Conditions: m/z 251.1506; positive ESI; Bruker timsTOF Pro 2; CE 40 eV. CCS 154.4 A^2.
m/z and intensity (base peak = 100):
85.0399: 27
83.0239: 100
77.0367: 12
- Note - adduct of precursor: [M+H-CH3OH]+
- MONOISOTOPIC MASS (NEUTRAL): 282.1692
- Possible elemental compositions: C13H22N4O3 (+1.2 ppm), C8H23ClN8O (+4.3 ppm), C13H25ClF2N2 (+7.5 ppm), C11H19FN8 (-7.6 ppm), C11H21F3N4O (+9.9 ppm); 11 CHNOPSFCl formulas within 10 ppm
- MolecularFormula: C13H22N4O3
- Assign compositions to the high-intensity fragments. 85.0399 C3H5N2O+, 83.0239 C3H3N2O+, 77.0367 C6H5+
- Substructures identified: methoxy; urea
- Annotation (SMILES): C1CC(NC(=O)N(C)Cc2nc(C)no2)CC(OC)C1
